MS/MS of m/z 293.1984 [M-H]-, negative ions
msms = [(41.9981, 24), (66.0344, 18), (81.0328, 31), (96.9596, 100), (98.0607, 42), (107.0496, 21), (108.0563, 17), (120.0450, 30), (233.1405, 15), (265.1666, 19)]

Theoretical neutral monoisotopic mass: 294.2056. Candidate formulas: C15H26N4O2 (+0.3 ppm), C8H26N10S (-2.0 ppm), C12H27FN4O3 (-3.5 ppm); 5 CHNOPSFCl formulas within 5 ppm. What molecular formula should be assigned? C15H26N4O2. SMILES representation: CCC(CC)(CNC(=O)C1(Cc2cn[nH]n2)CCC1)OC. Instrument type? Orbitrap ID-X. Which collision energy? 60% (normalized).
